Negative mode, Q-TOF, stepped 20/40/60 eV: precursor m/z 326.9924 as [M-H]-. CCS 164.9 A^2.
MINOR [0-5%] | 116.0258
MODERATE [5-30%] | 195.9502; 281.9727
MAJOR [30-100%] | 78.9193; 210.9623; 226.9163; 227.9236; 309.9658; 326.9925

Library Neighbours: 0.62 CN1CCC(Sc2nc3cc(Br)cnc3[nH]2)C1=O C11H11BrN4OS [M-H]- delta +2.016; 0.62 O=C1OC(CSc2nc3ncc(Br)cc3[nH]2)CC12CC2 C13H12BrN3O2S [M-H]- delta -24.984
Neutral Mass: 327.9993
Formula: C11H13BrN4OS
Precursor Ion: C11H12BrN4OS-
Fragments: 309.9658 C11H9BrN3OS-; 281.9727 C10H9BrN3S-; 227.9236 C6H3BrN3S-; 195.9502 C6H3BrN3-; 116.0258 C6H2N3-; 78.9193 Br-
Neutral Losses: H3N (ammonia) to 309.9658, CH3NO (formamide (or NH3 + CO)) to 281.9727
Groups: amide, thioether, pyridine, imidazole, aryl bromide
Smiles: CC(C)C(Sc1nc2cc(Br)cnc2[nH]1)C(N)=O
